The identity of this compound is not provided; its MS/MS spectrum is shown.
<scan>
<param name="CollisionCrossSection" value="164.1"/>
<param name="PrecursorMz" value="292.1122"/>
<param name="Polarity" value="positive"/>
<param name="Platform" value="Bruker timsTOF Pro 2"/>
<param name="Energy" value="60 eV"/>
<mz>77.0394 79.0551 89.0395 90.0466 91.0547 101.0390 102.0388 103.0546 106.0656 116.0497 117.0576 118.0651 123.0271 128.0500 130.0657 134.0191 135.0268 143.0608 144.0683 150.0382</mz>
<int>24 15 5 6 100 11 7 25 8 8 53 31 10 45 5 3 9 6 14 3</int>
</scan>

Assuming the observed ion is [M+H]+, M is 292.1122 - 1.0073 = 291.1049 Da.
Tolerance 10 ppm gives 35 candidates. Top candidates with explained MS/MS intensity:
C12H11F2N7 +1.8 ppm, 92%
C14H17N3O2S +2.7 ppm, 100%
C16H15F2NO2 -7.4 ppm, 93%
C15H18NO3P +8.6 ppm, 88%
Taking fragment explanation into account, C14H17N3O2S ranks highest (+2.7 ppm; RDBE 8).
Main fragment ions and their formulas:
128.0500 C9H6N+, loss of C5H12N2O2S
118.0651 C8H8N+, loss of C6H10N2O2S
117.0576 C8H7N+, loss of C6H11N2O2S
103.0546 C8H7+, loss of C6H11N3O2S
91.0547 C7H7+, loss of C7H11N3O2S; benzyl/tropylium
Assign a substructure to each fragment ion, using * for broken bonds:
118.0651 *NC(*)Cc1ccccc1
117.0576 *NC(*)Cc1ccccc1
103.0546 *C(*)Cc1ccccc1
91.0547 *Cc1ccccc1
The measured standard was (2R)-3-phenyl-2-{[3-(propan-2-yl)-1,2,4-thiadiazol-5-yl]amino}propanoic acid (C14H17N3O2S), SMILES CC(C)c1nsc(NC(Cc2ccccc2)C(=O)O)n1.
